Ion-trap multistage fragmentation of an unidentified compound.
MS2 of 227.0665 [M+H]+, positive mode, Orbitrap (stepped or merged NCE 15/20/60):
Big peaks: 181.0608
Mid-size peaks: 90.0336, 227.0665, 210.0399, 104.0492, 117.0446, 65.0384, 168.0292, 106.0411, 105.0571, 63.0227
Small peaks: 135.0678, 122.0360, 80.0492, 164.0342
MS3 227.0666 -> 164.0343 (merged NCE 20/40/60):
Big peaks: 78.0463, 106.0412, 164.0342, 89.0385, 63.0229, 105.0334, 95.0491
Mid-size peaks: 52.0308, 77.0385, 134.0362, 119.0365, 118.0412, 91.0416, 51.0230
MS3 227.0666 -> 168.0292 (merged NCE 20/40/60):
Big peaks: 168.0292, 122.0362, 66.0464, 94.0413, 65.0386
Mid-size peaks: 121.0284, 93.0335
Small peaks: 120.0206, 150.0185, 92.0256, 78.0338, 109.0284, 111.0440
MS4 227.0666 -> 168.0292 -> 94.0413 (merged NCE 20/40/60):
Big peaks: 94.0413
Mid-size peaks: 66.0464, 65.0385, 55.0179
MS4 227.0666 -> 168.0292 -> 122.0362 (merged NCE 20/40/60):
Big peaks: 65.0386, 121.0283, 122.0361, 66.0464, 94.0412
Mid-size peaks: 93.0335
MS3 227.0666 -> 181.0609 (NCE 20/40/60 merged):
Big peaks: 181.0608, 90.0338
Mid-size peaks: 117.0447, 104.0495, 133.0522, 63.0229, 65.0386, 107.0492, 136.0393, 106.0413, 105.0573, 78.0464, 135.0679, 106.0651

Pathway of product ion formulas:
C9H11N2O5+ -(CH5NO2)-> C8H6NO3+
C9H11N2O5+ -(C2H5NO)-> C7H6NO4+ -(CNO3)-> C6H6O+
C9H11N2O5+ -(C2H5NO)-> C7H6NO4+ -(NO2)-> C7H6O2+
C9H11N2O5+ -(CH2O2)-> C8H9N2O3+
MolecularFormula: C9H10N2O5. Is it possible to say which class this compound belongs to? Organic acids and derivatives > Carboxylic acids and derivatives > Amino acids, peptides, and analogues. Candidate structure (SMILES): NC(Cc1ccc(O)c([N+](=O)[O-])c1)C(=O)O. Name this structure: 3-Nitro-L-tyrosine.
